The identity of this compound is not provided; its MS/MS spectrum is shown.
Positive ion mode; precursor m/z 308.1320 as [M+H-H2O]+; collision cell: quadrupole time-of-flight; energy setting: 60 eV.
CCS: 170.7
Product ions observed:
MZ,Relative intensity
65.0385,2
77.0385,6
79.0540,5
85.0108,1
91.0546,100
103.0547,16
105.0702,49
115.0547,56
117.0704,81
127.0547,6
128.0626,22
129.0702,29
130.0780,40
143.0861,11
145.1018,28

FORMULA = C17H16FN5O
SMILES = O=C(NCc1ccccn1)Nc1ccnn1Cc1ccccc1F
NAME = 3-{1-[(2-fluorophenyl)methyl]-1H-pyrazol-5-yl}-1-[(pyridin-2-yl)methyl]urea
